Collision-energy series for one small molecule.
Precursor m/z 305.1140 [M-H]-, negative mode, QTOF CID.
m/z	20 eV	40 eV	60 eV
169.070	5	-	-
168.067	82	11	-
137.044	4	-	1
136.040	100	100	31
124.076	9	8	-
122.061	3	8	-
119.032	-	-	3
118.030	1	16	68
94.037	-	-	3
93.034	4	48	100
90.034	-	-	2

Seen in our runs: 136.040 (C7H6NO2-) tops the low-energy scan, 93.034 (C6H5O-) tops the high-energy scan.
1. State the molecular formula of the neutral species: C15H18N2O5
2. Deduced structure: NC(=O)c1ccc(OCCC(=O)N2CCCC2C(=O)O)cc1
